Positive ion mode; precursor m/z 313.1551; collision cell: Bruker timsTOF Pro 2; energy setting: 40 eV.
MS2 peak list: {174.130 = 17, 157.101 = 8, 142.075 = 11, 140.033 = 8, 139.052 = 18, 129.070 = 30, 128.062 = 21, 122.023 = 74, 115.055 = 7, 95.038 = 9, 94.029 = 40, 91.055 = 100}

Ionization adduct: [M+H]+. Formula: C18H20N2O3. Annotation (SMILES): O=C(c1cc[nH]c(=O)c1)N1CCCC1(CO)Cc1ccccc1.
